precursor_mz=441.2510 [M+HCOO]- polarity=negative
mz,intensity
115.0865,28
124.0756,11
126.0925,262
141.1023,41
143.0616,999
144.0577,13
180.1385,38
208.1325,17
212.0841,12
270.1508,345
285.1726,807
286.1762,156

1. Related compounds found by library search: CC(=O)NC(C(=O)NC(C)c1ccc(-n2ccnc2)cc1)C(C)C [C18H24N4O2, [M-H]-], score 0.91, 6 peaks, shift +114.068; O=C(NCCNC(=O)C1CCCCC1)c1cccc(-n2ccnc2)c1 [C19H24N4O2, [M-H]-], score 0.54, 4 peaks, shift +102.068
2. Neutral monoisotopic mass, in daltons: 396.2525
3. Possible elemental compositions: C23H32N4O2 (+0.7 ppm), C17H34F2N4O4 (-5.1 ppm), C13H36N10S2 (-9.6 ppm); 43 CHNOPSFCl formulas within 10 ppm
4. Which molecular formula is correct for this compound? C23H32N4O2
5. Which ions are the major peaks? 285.1726 C16H21N4O-; 270.1508 C17H20NO2-; 143.0616 C9H7N2-; 141.1023 C7H13N2O-; 126.0925 C7H12NO-
6. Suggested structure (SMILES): CC(NC(=O)C(NC(=O)C1CCCCC1)C(C)C)c1ccc(-n2ccnc2)cc1
7. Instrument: Bruker timsTOF Pro 2
8. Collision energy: 60 eV
9. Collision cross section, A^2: 212.0
